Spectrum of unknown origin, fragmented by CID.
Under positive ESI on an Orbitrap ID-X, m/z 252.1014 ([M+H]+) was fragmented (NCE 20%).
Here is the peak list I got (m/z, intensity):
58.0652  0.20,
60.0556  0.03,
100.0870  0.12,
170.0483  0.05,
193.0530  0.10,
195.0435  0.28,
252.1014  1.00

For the [M+H]+ case the neutral comes to 252.1014 - 1.0073 = 251.0941 Da.
Only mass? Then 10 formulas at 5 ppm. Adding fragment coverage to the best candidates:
C6H11F2N7O2 -0.4 ppm, 100%
C8H17N3O4S +0.6 ppm, 100%
C11H14ClN5 +1.4 ppm, 100%
C7H15FN5O2P -2.5 ppm, 64%
C11H13F4NO +3.2 ppm, 61%
Candidate C11H14ClN5 preferred (+1.4 ppm, RDBE 7); candidates such as C6H11F2N7O2 achieve the same coverage only with more heteroatom kinds.
Interpretation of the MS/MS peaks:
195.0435 C8H8ClN4+, loss of C3H7N
193.0530 C10H10ClN2+, loss of CH5N3
170.0483 C7H9ClN3+, loss of C4H6N2
100.0870 C4H10N3+, loss of C7H5ClN2
58.0652 C3H8N+, loss of C8H7ClN4
Here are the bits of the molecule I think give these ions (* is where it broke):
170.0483 *N=C(N)N(*)c1ccc(Cl)cc1
Record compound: Cycloguanil [C11H14ClN5] CC1(C)N=C(N)N=C(N)N1c1ccc(Cl)cc1
What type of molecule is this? Aminotriazines
